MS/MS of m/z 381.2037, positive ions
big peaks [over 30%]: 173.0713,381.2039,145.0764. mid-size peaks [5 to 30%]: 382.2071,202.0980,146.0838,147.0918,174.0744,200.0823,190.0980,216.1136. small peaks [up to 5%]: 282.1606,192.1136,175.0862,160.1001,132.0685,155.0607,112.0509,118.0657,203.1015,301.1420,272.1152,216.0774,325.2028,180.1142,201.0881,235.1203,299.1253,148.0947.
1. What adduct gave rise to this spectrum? [M+H]+
2. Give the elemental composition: C20H24N6O2
3. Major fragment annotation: 202.0980 C11H12N3O+, 173.0713 C10H9N2O+, 147.0918 C9H11N2+, 146.0838 C9H10N2+, 145.0764 C9H9N2+
4. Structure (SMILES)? CCc1cn2c(C(=O)N3CCC(C4CC4)C3c3n[nH]c(=O)n3C)cccc2n1
5. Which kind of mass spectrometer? Bruker timsTOF Pro 2
6. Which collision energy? 40 eV
7. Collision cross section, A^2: 189.4
